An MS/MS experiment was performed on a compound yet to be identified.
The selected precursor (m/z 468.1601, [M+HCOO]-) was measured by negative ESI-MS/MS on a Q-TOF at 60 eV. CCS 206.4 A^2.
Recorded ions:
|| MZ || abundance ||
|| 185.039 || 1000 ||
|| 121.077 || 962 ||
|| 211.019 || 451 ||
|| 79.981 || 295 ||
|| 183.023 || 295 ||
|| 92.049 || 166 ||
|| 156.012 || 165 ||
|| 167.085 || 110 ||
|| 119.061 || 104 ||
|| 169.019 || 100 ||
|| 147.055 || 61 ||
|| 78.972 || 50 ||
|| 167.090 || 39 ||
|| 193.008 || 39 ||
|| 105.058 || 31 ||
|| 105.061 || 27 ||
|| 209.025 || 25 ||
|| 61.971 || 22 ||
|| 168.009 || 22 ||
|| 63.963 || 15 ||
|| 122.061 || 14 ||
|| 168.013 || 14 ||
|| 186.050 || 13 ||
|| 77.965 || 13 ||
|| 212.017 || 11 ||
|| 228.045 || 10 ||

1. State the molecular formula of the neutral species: C23H25N3O3S
2. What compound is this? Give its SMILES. NS(=O)(=O)c1cccc(CNC(=O)NCCC(c2ccccc2)c2ccccc2)c1
3. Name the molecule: 1-(3,3-diphenylpropyl)-3-[(3-sulfamoylphenyl)methyl]urea
